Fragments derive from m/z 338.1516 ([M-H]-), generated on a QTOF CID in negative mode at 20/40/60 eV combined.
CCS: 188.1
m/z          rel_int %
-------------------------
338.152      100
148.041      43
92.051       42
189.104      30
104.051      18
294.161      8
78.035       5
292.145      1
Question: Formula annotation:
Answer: C19H21N3O3
Question: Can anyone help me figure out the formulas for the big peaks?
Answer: 294.161 C18H20N3O-; 189.104 C11H13N2O-; 148.041 C8H6NO2-; 104.051 C7H6N-; 92.051 C6H6N-; 78.035 C5H4N-
Question: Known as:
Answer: 3-(pyridin-4-yl)-2-{[3-(pyrrolidin-1-yl)phenyl]formamido}propanoic acid
Question: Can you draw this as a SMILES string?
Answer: O=C(NC(Cc1ccncc1)C(=O)O)c1cccc(N2CCCC2)c1
